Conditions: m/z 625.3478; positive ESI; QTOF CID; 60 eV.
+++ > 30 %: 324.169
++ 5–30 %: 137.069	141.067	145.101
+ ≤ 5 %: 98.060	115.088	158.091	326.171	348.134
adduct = [2M+Na]+
neutral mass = 301.1790
formula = C17H23N3O2
fragments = 324.169 C17H23N3NaO2+; 145.101 C11H13+; 137.069 C5H10N2NaO+
smiles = CC(NC(=O)N1CCC(C(N)=O)C1)c1ccc2c(c1)CCC2
name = N1-[1-(2,3-dihydro-1H-inden-5-yl)ethyl]pyrrolidine-1,3-dicarboxamide
